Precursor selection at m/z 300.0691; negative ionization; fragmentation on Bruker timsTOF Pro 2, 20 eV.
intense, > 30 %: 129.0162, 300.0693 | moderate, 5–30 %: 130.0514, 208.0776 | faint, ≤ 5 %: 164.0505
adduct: [M-H]-
formula: C13H13F2NO5
smiles: N1(C(=O)COc2ccc(F)cc2F)CCOC(C(=O)O)C1
